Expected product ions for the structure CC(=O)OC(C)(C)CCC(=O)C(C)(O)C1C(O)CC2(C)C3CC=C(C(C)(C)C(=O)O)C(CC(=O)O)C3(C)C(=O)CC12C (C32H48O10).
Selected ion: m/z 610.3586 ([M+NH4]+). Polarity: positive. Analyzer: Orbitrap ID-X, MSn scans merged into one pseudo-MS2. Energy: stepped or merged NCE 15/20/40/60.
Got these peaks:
{533.3106, 100} C30H45O8+
{487.3053, 58} C29H43O6+
{175.1119, 52} C12H15O+
{113.0958, 39} C7H13O+
{95.0852, 23} C7H11+
{469.2950, 22} C29H41O5+
{515.3008, 17} C30H43O7+
{203.1065, 16} C13H15O2+
{451.2841, 15} C29H39O4+
{69.0696, 14} C5H9+
{119.0853, 13} C9H11+
{107.0853, 12} C8H11+
{185.1171, 12} C10H17O3+
{299.0548, 10}
{105.0696, 10} C8H9+
{133.1010, 9} C10H13+
{145.1009, 8} C11H13+
{167.1065, 8} C10H15O2+
{97.1009, 8} C7H13+
{147.1167, 7} C11H15+
